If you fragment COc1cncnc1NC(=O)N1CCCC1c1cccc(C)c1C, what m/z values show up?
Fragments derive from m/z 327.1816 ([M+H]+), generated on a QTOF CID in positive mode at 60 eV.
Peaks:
#1 111.043,100
#2 105.070,60
#3 126.067,33
#4 129.070,27
#5 133.065,22
#6 83.049,22
#7 79.055,13
#8 144.094,13
Collision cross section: 177.9
